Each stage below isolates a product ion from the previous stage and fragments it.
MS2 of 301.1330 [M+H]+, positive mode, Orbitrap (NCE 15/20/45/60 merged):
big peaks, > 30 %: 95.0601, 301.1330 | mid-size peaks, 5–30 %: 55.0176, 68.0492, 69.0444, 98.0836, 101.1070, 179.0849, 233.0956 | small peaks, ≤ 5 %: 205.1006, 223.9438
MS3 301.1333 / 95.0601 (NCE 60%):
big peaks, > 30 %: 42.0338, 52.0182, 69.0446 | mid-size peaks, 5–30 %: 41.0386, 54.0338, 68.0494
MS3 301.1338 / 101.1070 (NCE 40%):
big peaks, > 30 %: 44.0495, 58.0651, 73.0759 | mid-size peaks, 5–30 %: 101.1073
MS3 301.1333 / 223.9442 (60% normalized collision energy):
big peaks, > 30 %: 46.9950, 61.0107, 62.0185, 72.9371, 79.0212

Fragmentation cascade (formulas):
C12H21N4O3S+, minus C7H14N2O3S gives C5H7N2+
C12H21N4O3S+, minus C7H8N2O3S gives C5H13N2+
Formula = C12H20N4O3S
Smiles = CC(C(=O)N1CCCN(S(C)(=O)=O)CC1)n1cccn1
